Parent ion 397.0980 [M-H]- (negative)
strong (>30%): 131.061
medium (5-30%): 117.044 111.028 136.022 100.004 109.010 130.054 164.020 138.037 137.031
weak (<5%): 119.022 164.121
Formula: C19H18N4O4S
Precursor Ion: C19H17N4O4S-
Fragments: 136.022 C7H6NS-; 131.061 C8H7N2-; 117.044 C7H5N2-
Smiles: c1cccc2c1ncn2CC(=O)OCC(=O)Nc1sc2c(c1C(N)=O)CCC2
Instrument: Bruker timsTOF Pro 2
Collision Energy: 60 eV
Ccs: 198.7
